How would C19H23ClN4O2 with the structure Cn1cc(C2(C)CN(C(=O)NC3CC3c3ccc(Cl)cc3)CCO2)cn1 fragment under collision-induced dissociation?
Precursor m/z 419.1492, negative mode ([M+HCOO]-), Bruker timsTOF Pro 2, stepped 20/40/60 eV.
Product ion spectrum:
# FAINT, below 5%
164.0275 [C9H7ClN-]
# MODERATE, 5-30%
96.0461 [C5H6NO-],123.0556 [C6H7N2O-],150.1034 [C8H12N3-],166.0428 [C9H9ClN-],180.1144 [C9H14N3O-],192.0221 [C10H7ClNO-]
# INTENSE, above 30% of base peak
373.1445 [C19H22ClN4O2-]
